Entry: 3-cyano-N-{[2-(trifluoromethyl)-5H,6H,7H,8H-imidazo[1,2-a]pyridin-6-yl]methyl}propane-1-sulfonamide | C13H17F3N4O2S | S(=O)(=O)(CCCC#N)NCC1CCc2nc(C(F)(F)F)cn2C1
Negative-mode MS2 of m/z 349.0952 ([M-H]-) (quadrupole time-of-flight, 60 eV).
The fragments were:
strong (>30%): 148.0250 189.0637
medium (5-30%): 64.9704
weak (<5%): 149.0512 187.0499
